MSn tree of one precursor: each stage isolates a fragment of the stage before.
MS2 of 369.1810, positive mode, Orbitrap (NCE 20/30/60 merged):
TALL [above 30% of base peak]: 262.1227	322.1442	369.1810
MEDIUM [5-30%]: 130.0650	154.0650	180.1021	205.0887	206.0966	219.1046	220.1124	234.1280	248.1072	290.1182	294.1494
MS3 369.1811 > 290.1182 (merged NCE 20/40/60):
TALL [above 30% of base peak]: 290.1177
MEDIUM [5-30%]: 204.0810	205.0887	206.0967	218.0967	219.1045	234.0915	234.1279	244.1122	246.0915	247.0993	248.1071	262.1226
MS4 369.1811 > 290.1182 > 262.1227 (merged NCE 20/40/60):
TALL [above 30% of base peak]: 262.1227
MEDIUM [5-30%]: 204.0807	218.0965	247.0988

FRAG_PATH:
C21H25N2O4+ -(C2H9NO2)-> C19H16NO2+ -(CO)-> C18H16NO+
Adduct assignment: [M+H]+. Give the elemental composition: C21H24N2O4. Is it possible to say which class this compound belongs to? Alkaloids and derivatives > Vobasan alkaloids. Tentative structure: C1C(=O)c2[nH]c3ccccc3c2CC2C(C(=O)OC)C1C(=CC)C[N+]2(C)[O-].
